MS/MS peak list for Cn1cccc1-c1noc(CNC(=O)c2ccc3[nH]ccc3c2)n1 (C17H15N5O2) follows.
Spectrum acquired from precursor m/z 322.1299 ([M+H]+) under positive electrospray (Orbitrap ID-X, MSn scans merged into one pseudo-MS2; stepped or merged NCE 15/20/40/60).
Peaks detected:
144.0444 100 C9H6NO+
89.0385 72
144.0554 41 C8H6N3+
201.0659 38
134.0600 38
116.0494 30 C8H6N+
63.0229 19 C5H3+
81.0573 4 C5H7N+
122.0712 4 C6H8N3+
107.0490 3
90.0337 3
173.0709 3 C10H9N2O+
106.0650 2
